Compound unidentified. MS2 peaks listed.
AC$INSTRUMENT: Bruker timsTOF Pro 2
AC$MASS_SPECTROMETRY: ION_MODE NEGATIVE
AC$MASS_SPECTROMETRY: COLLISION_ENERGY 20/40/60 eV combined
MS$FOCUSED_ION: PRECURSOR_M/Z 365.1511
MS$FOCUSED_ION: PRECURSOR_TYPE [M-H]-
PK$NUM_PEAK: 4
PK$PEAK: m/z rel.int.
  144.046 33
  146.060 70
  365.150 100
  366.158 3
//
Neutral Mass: 366.1580
Precursor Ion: C21H21N2O4-
Fragments: 146.060 C9H8NO-; 144.046 C9H6NO-
Formula: C21H22N2O4
Rdbe: 12
Groups: carboxylic acid, amide, lactam, benzene ring
Name: 4-{[N-methyl-3-(2-oxo-1,2,3,4-tetrahydroquinolin-1-yl)propanamido]methyl}benzoic acid
Smiles: CN(Cc1ccc(C(=O)O)cc1)C(=O)CCN1C(=O)CCc2ccccc21
